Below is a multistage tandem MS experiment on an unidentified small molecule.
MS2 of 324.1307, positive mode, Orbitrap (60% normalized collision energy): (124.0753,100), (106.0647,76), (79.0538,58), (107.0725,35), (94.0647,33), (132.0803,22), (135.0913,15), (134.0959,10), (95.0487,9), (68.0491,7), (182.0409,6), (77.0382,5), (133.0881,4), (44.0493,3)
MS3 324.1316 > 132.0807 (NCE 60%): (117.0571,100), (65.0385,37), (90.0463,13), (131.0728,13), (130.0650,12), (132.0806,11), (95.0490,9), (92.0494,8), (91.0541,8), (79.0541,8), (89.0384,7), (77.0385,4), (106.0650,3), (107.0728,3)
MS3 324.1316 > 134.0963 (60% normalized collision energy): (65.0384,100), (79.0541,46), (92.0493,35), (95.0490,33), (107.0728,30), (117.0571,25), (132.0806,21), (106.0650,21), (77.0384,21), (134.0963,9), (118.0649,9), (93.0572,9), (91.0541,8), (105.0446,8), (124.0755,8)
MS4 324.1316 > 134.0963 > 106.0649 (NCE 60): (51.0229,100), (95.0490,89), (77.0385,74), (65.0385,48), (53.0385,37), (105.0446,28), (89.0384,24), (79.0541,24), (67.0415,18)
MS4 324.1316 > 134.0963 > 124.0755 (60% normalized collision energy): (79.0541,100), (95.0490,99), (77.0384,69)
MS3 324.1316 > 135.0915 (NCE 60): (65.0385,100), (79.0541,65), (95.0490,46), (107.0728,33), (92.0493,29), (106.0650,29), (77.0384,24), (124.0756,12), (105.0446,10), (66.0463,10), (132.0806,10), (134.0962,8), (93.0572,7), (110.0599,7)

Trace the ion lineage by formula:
C16H17F3N3O+ -(C7H7F3N2O)-> C9H10N+
C16H17F3N3O+ -(C7H5F3N2O)-> C9H12N+ -(C2H4)-> C7H8N+
C16H17F3N3O+ -(C8H6F3NO)-> C8H11N2+
ADDUCT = [M+H]+
FORMULA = C16H16F3N3O
SMILES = Cc1cccc(CN2CC(Oc3ccnc(C(F)(F)F)c3)C2)n1
